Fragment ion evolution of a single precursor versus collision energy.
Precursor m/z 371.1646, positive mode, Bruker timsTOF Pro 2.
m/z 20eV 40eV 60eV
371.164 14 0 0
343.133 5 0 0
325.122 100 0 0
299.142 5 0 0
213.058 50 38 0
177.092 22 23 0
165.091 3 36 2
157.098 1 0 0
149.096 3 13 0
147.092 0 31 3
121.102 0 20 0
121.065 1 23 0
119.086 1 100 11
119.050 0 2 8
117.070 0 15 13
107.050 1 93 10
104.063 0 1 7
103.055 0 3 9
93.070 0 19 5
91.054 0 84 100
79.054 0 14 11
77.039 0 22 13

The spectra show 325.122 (C15H21N2O4S+) as the strongest signal at low energy, with 91.054 (C7H7+) taking its place at high energy.
adduct	[M+H]+
fragments	325.122 C15H21N2O4S+; 213.058 C10H13O3S+; 149.096 C10H13O+; 121.102 C9H13+; 119.086 C9H11+; 117.070 C9H9+; 107.050 C7H7O+; 91.054 C7H7+
formula	C17H26N2O5S
smiles	CCOC(=O)N1CCN(S(=O)(=O)c2cc(C(C)C)ccc2OC)CC1
